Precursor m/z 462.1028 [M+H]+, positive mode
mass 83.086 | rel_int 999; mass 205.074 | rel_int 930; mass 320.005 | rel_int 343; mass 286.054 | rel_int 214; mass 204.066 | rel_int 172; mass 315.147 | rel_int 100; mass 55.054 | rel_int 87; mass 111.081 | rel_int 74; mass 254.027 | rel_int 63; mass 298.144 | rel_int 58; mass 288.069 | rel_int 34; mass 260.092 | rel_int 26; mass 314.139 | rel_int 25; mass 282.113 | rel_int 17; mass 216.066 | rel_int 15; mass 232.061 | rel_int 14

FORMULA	C22H23NO6S2
FRAGMENTS	320.005 C14H10NO4S2+; 315.147 C18H21NO4+; 298.144 C18H20NO3+; 205.074 C11H11NO3+; 204.066 C11H10NO3+; 111.081 C7H11O+; 83.086 C6H11+; 55.054 C4H7+
SMILES	COC(=O)c1c(C)oc2ccc(N(C(=O)C3CCCCC3)S(=O)(=O)c3cccs3)cc12
INSTRUMENT	Orbitrap ID-X
COLLISION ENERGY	30% (normalized)
